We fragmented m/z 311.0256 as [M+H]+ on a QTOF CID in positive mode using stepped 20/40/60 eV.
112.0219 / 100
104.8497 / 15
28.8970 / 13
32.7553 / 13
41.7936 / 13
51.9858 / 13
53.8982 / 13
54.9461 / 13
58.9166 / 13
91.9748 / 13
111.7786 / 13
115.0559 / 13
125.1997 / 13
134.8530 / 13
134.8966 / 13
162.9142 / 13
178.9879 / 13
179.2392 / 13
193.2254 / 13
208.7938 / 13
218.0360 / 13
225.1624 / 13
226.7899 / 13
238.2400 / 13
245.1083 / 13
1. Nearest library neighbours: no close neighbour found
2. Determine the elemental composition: C13H11ClN2O3S
3. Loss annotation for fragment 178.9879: C4H8N2OS
4. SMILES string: Cc1nc(CC(=O)Nc2cc(Cl)cc(C(=O)O)c2)cs1
